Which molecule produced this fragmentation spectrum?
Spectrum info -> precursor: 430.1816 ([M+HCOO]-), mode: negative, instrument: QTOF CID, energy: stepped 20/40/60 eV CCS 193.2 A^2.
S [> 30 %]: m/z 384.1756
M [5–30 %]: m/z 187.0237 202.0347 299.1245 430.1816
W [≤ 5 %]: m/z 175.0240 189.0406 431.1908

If [M+HCOO]- is correct, the neutral compound is 430.1816 - 44.9982 = 385.1834 Da.
Mass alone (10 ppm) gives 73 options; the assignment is C16H22F3N7O, error -1.0 ppm, RDBE 8.
My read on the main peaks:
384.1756 C16H21F3N7O-, loss of formic acid from the adduct (CH2O2)
299.1245 C12H14F3N6-, loss of C5H9NO3
202.0347 C6H3F3N5-, loss of C11H20N2O3
187.0237 C6H2F3N4-, loss of C11H21N3O3
Fragment-to-structure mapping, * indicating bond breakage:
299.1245 *CN1CCCN(c2ccc3nnc(C(F)(F)F)n3n2)CC1
202.0347 *N(*)c1ccc2nnc(C(F)(F)F)n2n1
187.0237 *c1ccc2nnc(C(F)(F)F)n2n1
The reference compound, CC(C)NC(=O)CN1CCCN(c2ccc3nnc(C(F)(F)F)n3n2)CC1, has the formula C16H22F3N7O.
